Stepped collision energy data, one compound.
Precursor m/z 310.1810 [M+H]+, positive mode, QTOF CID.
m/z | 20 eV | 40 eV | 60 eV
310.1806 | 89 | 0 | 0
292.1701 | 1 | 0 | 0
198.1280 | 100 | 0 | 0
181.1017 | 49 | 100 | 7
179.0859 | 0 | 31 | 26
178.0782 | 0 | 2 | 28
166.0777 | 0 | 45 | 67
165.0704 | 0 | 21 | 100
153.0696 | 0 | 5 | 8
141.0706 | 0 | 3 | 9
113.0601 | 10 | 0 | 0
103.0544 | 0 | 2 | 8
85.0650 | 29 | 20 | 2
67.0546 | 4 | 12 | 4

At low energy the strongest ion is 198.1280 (C14H16N+), but at high energy 165.0704 (C13H9+) outgrows it.
1. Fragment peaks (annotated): 198.1280 C14H16N+, 181.1017 C14H13+, 179.0859 C14H11+, 178.0782 C14H10+, 166.0777 C13H10+, 165.0704 C13H9+, 113.0601 C6H9O2+, 85.0650 C5H9O+
2. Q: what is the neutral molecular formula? C20H23NO2
3. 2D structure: O=C(NCCc1cccc(-c2ccccc2)c1)C1CCOCC1
4. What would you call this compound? N-(2-{[1,1'-biphenyl]-3-yl}ethyl)oxane-4-carboxamide
